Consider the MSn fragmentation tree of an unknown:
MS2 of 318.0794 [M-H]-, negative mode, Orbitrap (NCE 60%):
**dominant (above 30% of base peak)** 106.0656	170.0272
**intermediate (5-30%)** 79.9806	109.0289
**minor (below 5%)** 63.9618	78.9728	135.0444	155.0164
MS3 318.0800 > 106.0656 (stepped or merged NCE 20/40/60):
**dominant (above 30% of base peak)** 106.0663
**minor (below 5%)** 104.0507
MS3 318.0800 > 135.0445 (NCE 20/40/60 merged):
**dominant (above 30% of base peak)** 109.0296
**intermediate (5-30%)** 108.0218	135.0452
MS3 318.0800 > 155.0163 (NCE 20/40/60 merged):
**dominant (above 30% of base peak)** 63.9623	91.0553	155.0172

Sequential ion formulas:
C16H16NO4S- -(C9H8O4S)-> C7H8N-
C16H16NO4S- -(C8H9NO2S)-> C8H7O2-
C16H16NO4S- -(C9H9NO2)-> C7H7O2S-
FORMULA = C16H17NO4S
SMILES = Cc1ccc(S(=O)(=O)NCC2COc3ccccc3O2)cc1
